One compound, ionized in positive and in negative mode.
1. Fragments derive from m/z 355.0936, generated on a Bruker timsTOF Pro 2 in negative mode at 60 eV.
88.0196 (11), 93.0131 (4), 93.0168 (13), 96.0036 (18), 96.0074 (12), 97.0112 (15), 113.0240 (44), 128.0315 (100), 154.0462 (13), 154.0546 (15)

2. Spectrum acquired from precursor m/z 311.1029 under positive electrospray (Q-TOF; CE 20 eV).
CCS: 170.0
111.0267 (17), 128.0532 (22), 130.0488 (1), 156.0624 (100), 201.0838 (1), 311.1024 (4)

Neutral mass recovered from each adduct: 310.0954 from 355.0936 as [M+HCOO]-, 310.0956 from 311.1029 as [M+H]+.
Question: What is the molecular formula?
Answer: C15H16F2N2OS
Question: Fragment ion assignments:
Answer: from the [M+H]+ precursor, 156.0624 C8H8F2N+, 128.0532 C6H10NS+, 111.0267 C6H7S+
Question: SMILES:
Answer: C(CNC(=O)C(C)Nc1ccc(F)c(F)c1)c1cccs1
